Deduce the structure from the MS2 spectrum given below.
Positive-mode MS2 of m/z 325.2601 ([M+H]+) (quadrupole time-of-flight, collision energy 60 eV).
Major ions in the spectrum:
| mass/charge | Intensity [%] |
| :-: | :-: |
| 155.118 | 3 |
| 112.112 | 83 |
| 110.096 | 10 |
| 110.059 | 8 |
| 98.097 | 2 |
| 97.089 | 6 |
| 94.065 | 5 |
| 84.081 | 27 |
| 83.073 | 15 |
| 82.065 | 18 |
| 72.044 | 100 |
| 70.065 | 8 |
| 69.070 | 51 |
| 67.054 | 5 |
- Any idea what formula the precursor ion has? C17H33N4O2+
- Dominant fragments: 112.112 C7H14N+, 84.081 C5H10N+, 82.065 C5H8N+, 72.044 C3H6NO+, 69.070 C5H9+
- What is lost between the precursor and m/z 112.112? C10H19N3O2
- Hallmark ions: 84.081 = tetrahydropyridinium (piperidine type)
- Identify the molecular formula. C17H32N4O2
- Which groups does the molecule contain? amide; tertiary amine; urea; piperidine
- Deduced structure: CC1CN(C)CCC1N(C)C(=O)C1CCCN(C(=O)N(C)C)C1
